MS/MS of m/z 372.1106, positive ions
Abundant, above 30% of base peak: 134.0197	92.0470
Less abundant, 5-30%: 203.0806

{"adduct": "[M+Na]+", "neutral_mass": "349.1209", "formula": "C15H19N5O3S", "smiles": "Cc1ccc(S(=O)(=O)Nc2[nH]nnc2C(=O)N2CCCC2)c(C)c1", "instrument": "Bruker timsTOF Pro 2", "collision_energy": "40 eV", "ccs": "187.7"}
